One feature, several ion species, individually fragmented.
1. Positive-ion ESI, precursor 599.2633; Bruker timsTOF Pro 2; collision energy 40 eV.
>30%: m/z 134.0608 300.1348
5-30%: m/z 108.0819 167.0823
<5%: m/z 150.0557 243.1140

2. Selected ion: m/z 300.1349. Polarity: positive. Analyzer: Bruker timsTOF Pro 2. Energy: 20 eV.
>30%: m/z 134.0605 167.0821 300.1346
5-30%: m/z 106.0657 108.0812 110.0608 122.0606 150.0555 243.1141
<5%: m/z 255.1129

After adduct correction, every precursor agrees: 299.1280 from 599.2633 as [2M+H]+, 299.1276 from 300.1349 as [M+H]+.
Formula	C16H17N3O3
Fragments	from the [M+H]+ precursor, 167.0821 C8H11N2O2+, 134.0605 C8H8NO+, 122.0606 C7H8NO+, 108.0812 C7H10N+, 106.0657 C7H8N+
Smiles	NC(=O)COc1cccc(NC(=O)c2cc[nH]c2C2CC2)c1
